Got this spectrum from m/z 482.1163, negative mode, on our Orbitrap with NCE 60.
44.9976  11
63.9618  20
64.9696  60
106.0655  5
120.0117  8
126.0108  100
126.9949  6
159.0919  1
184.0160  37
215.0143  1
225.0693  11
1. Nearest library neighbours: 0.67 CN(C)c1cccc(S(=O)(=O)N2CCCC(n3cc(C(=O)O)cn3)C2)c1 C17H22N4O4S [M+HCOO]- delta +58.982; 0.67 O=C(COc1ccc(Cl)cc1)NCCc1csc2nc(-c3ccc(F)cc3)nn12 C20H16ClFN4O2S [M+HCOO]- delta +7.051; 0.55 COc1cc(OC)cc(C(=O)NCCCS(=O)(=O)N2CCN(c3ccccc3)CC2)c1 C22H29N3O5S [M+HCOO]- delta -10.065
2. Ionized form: [M+HCOO]-
3. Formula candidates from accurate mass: C20H24ClN3O4S (+1.1 ppm), C10H22ClF2N9O4S (+2.0 ppm), C16H14F3N9O3 (+2.1 ppm); 121 CHNOPSFCl formulas within 5 ppm
4. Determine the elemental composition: C20H24ClN3O4S
5. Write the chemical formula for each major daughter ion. 126.9949 C6H4ClO-; 64.9696 HO2S-; 63.9618 O2S-
6. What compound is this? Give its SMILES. O=C(COc1ccc(Cl)cc1)NCCS(=O)(=O)N1CCN(c2ccccc2)CC1
